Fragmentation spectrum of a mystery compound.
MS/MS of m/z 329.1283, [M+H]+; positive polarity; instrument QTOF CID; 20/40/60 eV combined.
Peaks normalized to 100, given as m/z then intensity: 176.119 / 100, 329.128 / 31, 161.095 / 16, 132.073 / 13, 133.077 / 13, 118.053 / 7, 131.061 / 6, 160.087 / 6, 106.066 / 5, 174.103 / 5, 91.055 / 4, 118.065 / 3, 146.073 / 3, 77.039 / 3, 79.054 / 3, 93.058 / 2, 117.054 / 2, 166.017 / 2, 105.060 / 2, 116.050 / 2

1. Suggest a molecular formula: C16H17ClN6
2. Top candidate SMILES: C(#N)c1cnc(N2CCCC2c2ccc(N(C)C)nn2)c(Cl)c1
